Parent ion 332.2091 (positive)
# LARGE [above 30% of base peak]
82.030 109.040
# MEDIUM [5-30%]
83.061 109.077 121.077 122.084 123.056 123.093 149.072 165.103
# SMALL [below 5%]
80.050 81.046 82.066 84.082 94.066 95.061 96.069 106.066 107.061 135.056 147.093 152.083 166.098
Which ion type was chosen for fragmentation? [M+H]+
Empirical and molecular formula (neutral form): C17H25N5O2
Major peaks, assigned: 165.103 C9H13N2O+, 149.072 C8H9N2O+, 109.040 C5H5N2O+
Q: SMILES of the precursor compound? Cc1nc(C2(NC(=O)c3cn(C)nc3C(C)(C)C)CCCC2)no1
Name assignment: 3-tert-butyl-1-methyl-N-[1-(5-methyl-1,2,4-oxadiazol-3-yl)cyclopentyl]-1H-pyrazole-4-carboxamide
Instrument: Bruker timsTOF Pro 2
Which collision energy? 60 eV
Collision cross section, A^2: 188.8
